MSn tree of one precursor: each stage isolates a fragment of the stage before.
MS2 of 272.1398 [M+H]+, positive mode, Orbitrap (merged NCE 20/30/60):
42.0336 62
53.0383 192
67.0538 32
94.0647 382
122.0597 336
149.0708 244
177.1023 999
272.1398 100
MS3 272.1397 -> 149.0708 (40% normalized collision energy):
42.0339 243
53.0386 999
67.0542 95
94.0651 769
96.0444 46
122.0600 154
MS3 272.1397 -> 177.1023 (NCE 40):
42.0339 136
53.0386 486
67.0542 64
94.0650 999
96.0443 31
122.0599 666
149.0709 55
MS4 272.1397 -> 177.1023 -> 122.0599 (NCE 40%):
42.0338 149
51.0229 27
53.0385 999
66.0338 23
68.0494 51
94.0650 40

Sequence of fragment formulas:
C15H18N3O2+ -(C7H9NO)-> C8H9N2O+
C15H18N3O2+ -(C5H5NO)-> C10H13N2O+ -(C3H5N)-> C7H8NO+
1. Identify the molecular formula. C15H17N3O2
2. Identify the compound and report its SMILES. CCN(C(=O)c1oc(C2CC2)nc1C)c1ccncc1
